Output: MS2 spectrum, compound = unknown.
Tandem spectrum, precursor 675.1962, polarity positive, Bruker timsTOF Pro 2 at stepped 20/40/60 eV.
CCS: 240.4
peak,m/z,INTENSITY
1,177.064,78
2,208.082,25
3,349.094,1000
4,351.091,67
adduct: [2M+Na]+
formula: C15H19ClN2O4
smiles: C1C(OC)CN(C(=O)COc2ccc(Cl)cc2C)C1C(N)=O
